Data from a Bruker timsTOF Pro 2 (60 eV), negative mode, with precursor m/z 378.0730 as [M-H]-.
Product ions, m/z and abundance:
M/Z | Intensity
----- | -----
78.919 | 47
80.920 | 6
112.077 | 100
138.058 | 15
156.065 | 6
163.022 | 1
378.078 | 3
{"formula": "C18H22BrNO3", "smiles": "O=C(O)C1CCC(C(=O)NC2CCCCc3cc(Br)ccc32)C1"}
